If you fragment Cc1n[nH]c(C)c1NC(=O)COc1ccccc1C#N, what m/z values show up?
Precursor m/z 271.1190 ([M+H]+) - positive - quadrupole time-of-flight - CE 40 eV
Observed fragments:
138.0667 (100, C6H8N3O+), 111.0795 (52), 110.0716 (35, C5H8N3+), 70.0526 (33), 124.0872 (22, C6H10N3+), 95.0608 (15, C5H7N2+), 132.0451 (15, C8H6NO+), 153.0904 (14), 102.0341 (11, C7H4N+), 109.0771 (10), 104.0503 (9, C7H6N+), 107.0606 (5)
CCS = 166.7
